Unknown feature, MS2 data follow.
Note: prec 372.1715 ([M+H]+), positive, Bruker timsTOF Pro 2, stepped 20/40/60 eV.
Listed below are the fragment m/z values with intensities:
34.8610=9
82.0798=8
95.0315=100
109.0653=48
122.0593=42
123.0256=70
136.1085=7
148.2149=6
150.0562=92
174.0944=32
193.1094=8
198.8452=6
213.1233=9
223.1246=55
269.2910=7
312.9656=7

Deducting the [M+H]+ adduct from the precursor gives 372.1715 - 1.0073 = 371.1642 Da.
Of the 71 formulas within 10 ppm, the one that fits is C20H22FN3O3 (-0.8 ppm, RDBE 11).
My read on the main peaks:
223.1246 C12H16FN2O+, loss of C8H7NO2
123.0256 C7H4FO+, loss of C13H19N3O2
122.0593 C7H8NO+, loss of C13H15FN2O2
Likely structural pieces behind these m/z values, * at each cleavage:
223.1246 *N1CCCN(C(=O)c2ccccc2F)CC1
123.0256 *C(=O)c1ccccc1F
122.0593 *c1cc(CC)c[nH]c1=O
Which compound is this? 5-ethyl-3-[4-(2-fluorobenzoyl)-1,4-diazepane-1-carbonyl]-1,2-dihydropyridin-2-one, C20H22FN3O3, SMILES CCc1c[nH]c(=O)c(C(=O)N2CCCN(C(=O)c3ccccc3F)CC2)c1.
